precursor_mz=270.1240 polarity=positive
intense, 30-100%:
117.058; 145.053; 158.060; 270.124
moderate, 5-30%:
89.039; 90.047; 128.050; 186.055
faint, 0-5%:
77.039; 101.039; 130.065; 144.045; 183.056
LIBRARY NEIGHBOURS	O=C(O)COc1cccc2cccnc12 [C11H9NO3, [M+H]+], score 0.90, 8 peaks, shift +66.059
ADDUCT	[M+H]+
FORMULA	C15H15N3O2
NAME	8-{[5-(propan-2-yl)-1,3,4-oxadiazol-2-yl]methoxy}quinoline
SMILES	CC(C)c1nnc(COc2cccc3cccnc23)o1
INSTRUMENT	Bruker timsTOF Pro 2
COLLISION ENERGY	stepped 20/40/60 eV
CCS	161.6
